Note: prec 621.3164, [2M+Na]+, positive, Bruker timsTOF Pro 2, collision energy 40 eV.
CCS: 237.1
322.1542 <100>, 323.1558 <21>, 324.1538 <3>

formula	C17H21N3O2
